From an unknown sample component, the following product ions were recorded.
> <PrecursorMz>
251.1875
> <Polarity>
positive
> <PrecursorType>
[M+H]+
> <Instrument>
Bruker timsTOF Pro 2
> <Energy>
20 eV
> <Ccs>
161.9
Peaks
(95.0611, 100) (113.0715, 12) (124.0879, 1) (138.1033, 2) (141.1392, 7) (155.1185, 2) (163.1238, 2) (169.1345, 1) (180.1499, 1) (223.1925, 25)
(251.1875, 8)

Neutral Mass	250.1794
Precursor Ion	C13H23N4O+
Fragments	223.1925 C12H23N4+, 113.0715 C5H9N2O+, 95.0611 C5H7N2+
Neutral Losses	CO (carbon monoxide) to 223.1925
Formula	C13H22N4O
Rdbe	5
Groups	lactam; tertiary amine; piperazine; pyrazole
Smiles	CC(C)CC1C(=O)NCCN1Cc1ccnn1C
Name	4-[(1-methyl-1H-pyrazol-5-yl)methyl]-3-(2-methylpropyl)piperazin-2-one
